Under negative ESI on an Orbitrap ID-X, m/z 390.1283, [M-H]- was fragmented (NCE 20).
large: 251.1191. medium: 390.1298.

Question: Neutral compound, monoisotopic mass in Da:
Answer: 391.1354
Question: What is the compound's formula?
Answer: C22H21N3O2S
Question: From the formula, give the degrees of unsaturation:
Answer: 14
Question: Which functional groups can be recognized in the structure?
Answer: amide, urea, benzene ring, thiophene
Question: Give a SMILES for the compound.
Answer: O=C(NCc1cccs1)Nc1ccc2c(c1)N(C(=O)c1ccccc1)CCC2
